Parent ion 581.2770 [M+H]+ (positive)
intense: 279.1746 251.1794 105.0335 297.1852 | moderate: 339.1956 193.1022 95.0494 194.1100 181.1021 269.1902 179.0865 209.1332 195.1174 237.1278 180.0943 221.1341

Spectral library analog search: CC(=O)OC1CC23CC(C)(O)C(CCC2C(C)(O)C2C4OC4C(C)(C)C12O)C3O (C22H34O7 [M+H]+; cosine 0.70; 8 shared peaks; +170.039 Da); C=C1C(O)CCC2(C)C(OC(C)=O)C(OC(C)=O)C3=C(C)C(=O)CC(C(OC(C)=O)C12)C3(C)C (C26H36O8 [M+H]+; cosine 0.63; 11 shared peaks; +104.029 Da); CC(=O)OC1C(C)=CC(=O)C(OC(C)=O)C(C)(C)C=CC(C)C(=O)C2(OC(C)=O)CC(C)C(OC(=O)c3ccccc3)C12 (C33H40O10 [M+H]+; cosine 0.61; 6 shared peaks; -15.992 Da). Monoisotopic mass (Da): 580.2672. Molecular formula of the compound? C33H40O9. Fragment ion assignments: 339.1956 C22H27O3+; 105.0335 C7H5O+; 95.0494 C6H7O+. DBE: 14. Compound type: Lipids and lipid-like molecules > Prenol lipids. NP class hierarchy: Terpenoids / Diterpenoids. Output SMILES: C1C=C(COC(C)=O)C(OC(C)=O)C2C(OC(=O)c3ccccc3)C(C)CC2(OC(C)=O)C(=O)C(C)=CC2C1C2(C)C. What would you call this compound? Euphorbia factor L7b. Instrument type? Orbitrap ID-X. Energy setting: merged NCE 15/20/60.
